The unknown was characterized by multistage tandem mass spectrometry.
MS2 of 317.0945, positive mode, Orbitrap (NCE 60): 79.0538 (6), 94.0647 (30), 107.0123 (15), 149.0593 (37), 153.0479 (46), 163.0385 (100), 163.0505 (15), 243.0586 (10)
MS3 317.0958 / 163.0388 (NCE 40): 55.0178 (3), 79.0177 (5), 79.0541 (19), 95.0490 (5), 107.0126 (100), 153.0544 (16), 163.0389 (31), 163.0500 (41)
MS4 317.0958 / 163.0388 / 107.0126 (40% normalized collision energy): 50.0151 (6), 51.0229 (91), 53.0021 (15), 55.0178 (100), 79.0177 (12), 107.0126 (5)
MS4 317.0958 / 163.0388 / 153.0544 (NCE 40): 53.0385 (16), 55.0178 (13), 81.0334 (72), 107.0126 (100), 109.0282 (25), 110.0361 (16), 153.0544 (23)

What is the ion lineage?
C16H17N2O3S+, minus C7H10N2S gives C9H7O3+, minus C3H4O gives C6H3O2+
So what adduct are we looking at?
[M+H]+
Identify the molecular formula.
C16H16N2O3S
Structure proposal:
Cc1cc(C)nc(SCC(=O)c2ccc3c(c2)OCCO3)n1
